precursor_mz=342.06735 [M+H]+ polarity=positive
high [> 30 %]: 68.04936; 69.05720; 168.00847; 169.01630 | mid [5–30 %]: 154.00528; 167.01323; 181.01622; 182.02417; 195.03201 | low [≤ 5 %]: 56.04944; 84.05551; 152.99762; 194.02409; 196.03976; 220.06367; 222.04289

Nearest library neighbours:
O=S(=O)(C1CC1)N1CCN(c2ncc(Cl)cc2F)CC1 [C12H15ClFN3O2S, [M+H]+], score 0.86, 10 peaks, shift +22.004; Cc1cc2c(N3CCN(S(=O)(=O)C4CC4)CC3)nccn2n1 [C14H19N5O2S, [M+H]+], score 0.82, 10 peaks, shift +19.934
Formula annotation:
C14H16ClN3O3S
Identify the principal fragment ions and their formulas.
169.01630 C7H6ClN2O+, 69.05720 C4H7N+, 68.04936 C4H6N+
Structure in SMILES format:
C1CN(S(=O)(=O)C2CC2)CCN1c1nc2cc(Cl)ccc2o1
Instrument:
Orbitrap ID-X
Which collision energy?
NCE 60%
